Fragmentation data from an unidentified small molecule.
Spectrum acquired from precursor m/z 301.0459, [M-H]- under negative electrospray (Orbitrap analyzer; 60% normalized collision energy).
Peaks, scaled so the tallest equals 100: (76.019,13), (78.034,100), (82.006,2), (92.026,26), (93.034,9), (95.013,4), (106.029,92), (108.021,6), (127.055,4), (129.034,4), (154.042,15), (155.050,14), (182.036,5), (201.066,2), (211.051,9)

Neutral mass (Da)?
302.0539
Ion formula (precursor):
C14H9N2O6-
Propose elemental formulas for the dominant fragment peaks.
211.051 C12H7N2O2-, 108.021 C6H4O2-, 106.029 C6H4NO-, 93.034 C6H5O-, 92.026 C6H4O-
Interpret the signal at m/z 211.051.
C12H7N2O2-
Neutral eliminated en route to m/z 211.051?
C2H2O4
What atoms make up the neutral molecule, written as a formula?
C14H10N2O6
Rings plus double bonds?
11
Chemical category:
Azobenzenes
Which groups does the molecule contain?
carboxylic acid; phenol; benzene ring
Name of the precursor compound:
Olsalazine
Enter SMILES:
O=C(O)c1cc(N=Nc2ccc(O)c(C(=O)O)c2)ccc1O
